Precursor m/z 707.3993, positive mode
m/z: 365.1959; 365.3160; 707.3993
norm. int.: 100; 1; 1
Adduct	[2M+Na]+
Neutral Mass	342.2056
Formula	C19H26N4O2
Instrument	Bruker timsTOF Pro 2
Collision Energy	20 eV
Ccs	266.3
